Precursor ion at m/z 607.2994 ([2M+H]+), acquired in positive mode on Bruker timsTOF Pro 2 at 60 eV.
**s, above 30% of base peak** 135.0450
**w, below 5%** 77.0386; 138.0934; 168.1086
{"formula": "C17H21NO4", "fragments": "135.0450 C8H7O2+, 77.0386 C6H5+", "rdbe": "8", "smiles": "COc1ccccc1C(=O)N1C(C(=O)O)CC2CCCCC21"}
